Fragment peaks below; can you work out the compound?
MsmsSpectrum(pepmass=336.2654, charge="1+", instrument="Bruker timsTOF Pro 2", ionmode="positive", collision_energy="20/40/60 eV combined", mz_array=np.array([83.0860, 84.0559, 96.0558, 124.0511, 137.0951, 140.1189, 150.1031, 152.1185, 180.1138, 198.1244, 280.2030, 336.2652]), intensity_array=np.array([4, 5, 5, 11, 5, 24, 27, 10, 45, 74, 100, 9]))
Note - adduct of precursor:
[M+H]+
What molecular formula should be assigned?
C19H33N3O2
What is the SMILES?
CC(C)(C)c1cc(NC(=O)COC2CCCCC2)n(C(C)(C)C)n1
Compound:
2-(cyclohexyloxy)-N-(1,3-di-tert-butyl-1H-pyrazol-5-yl)acetamide
